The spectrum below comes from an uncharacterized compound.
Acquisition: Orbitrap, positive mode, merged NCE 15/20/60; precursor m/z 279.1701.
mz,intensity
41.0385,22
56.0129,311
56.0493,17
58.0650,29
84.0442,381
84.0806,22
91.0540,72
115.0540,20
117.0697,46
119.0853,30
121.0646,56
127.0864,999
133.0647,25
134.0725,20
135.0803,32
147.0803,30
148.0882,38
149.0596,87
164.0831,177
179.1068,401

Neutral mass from [M+H]+: 279.1701 - 1.0073 = 278.1628 Da.
There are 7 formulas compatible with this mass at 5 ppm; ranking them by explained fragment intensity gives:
C15H22N2O3 -0.8 ppm, 100%
C9H23N6O2P +2.9 ppm, 86%
C10H23ClN6O +2.3 ppm, 84%
C8H19FN8O2 +4.8 ppm, 81%
Best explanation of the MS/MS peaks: C15H22N2O3 (-0.8 ppm, RDBE 6).
Product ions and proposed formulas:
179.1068 C11H15O2+, loss of C4H8N2O
164.0831 C10H12O2+, loss of C5H11N2O
149.0596 C9H9O2+, loss of C6H14N2O
127.0864 C6H11N2O+, loss of C9H12O2
91.0540 C7H7+, loss of C8H16N2O3; benzyl/tropylium
84.0442 C4H6NO+, loss of C11H17NO2
56.0129 C2H2NO+, loss of C13H21NO2
Suggested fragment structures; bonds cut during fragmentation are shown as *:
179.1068 *C(C)c1cc(OC)c(OC)cc1C
149.0596 *c1cc(OC)c(OC)cc1C
127.0864 *C(C)NC(=O)N1CCC1
84.0442 *C(=O)N1CCC1
The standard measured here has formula C15H22N2O3 and structure COc1cc(C)c(C(C)NC(=O)N2CCC2)cc1OC.
